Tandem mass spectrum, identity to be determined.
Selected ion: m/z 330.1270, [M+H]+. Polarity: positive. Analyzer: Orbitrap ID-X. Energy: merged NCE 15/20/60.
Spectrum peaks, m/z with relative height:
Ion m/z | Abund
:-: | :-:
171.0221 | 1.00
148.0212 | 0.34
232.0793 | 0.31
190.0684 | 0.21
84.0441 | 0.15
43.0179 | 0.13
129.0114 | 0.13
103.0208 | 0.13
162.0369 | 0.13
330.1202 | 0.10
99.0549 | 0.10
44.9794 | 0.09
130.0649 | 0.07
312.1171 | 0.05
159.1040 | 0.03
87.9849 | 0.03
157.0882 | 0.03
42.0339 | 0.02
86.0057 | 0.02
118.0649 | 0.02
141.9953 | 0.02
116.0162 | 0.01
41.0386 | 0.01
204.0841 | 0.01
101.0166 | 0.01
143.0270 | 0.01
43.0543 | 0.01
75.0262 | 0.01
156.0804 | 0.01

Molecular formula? C17H19N3O2S
Proposed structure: CCCn1cc(SCC(=O)Nc2cc(C)on2)c2ccccc21
